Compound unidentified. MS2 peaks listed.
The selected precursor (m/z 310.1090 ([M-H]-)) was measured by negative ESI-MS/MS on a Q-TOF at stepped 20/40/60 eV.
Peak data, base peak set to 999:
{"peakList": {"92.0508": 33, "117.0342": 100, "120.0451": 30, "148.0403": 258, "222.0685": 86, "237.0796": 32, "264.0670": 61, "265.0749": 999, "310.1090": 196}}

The [M-H]- assignment implies a neutral mass of 310.1090 + 1.0073 = 311.1163 Da.
For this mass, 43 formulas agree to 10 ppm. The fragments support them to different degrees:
C11H17N7O2S -0.5 ppm, 100%
C18H17NO4 +1.7 ppm, 100%
C13H18ClN5O2 +4.4 ppm, 100%
Equal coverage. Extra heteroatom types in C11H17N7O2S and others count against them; C18H17NO4 stands (+1.7 ppm, RDBE 11).
Top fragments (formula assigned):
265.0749 C16H11NO3-, loss of C2H5O
264.0670 C16H10NO3-, loss of C2H6O
237.0796 C15H11NO2-, loss of C3H5O2
148.0403 C8H6NO2-, loss of C10H10O2
120.0451 C7H6NO-, loss of C11H10O3
117.0342 C8H5O-, loss of C10H11NO3
92.0508 C6H6N-, loss of C12H10O4
Fragment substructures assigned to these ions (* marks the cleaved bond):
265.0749 *Oc1ccc(NC(=O)c2coc3ccccc23)cc1C
264.0670 *Oc1ccc(NC(=O)c2coc3ccccc23)cc1C
237.0796 *c1ccc(NC(=O)c2coc3ccccc23)cc1*
148.0403 *Oc1ccc(NC(*)=O)cc1C
Everything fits c1cccc2occ(C(=O)Nc3ccc(OCCO)c(C)c3)c12, a C18H17NO4 molecule.
Isomers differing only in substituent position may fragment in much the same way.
